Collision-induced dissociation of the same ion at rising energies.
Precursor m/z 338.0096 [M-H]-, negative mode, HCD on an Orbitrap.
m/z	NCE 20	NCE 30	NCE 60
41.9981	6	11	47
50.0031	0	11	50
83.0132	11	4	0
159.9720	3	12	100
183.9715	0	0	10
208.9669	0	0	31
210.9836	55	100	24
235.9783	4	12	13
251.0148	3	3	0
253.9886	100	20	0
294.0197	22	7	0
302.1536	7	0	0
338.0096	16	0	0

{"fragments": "294.0197 C13H10Cl2N3O-, 253.9886 C10H6Cl2N3O-, 235.9783 C10H4Cl2N3-, 210.9836 C9H5Cl2N2-, 208.9669 C9H3Cl2N2-, 83.0132 C4H3O2-, 50.0031 C3N-, 41.9981 CNO-", "formula": "C14H11Cl2N3O3", "smiles": "O=C1CC(NC(=O)c2cn(-c3ccc(Cl)c(Cl)c3)cn2)CO1"}
